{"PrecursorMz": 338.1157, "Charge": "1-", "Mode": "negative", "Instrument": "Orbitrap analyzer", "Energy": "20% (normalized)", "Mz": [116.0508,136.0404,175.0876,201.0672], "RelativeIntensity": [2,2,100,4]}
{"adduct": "[M-H]-", "candidate_formulas": "C15H24ClF2NOS (-1.6 ppm), C18H23ClFNS (+1.8 ppm), C18H17N3O4 (+3.2 ppm); 29 CHNOPSFCl formulas within 5 ppm", "formula": "C18H17N3O4", "smiles": "CNC(=O)C1Cc2ccccc2N1C(=O)Nc1ccc2c(c1)OCO2"}
